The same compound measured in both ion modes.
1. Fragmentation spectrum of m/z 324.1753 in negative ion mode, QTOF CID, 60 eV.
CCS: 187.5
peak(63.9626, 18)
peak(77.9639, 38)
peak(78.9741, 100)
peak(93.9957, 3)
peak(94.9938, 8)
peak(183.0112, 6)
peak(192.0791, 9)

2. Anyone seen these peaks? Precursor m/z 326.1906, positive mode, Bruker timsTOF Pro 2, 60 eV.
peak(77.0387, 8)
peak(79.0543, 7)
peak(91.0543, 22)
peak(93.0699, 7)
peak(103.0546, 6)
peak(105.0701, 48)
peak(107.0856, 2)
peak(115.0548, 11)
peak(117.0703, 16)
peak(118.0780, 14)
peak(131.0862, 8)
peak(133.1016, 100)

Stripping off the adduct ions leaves 325.1826 from 324.1753 as [M-H]-, 325.1833 from 326.1906 as [M+H]+.
1. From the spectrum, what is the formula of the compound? C16H27N3O2S
2. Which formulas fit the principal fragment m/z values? from the [M-H]- precursor, 94.9938 H3N2O2S-; 78.9741 HNO2S-; 77.9639 NO2S-; 63.9626 O2S-
3. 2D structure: Cc1cc(C)c(CN2CCCC(CNS(N)(=O)=O)C2)c(C)c1
